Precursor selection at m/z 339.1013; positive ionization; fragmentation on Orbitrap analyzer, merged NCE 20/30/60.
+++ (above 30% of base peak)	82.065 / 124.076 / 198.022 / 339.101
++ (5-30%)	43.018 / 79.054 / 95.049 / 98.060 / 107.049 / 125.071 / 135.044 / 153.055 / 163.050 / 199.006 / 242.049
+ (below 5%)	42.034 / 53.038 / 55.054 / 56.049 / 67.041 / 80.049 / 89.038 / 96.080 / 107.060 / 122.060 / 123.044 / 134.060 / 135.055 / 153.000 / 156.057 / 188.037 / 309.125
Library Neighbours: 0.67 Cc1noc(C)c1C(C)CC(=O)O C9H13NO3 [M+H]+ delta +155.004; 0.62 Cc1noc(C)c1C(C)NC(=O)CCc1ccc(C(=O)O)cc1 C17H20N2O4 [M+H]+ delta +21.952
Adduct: [M+H]+
Formula: C15H18N2O5S
Smiles: C(=O)(O)c1ccc(S(=O)(=O)NC(C)c2c(C)noc2C)c(C)c1
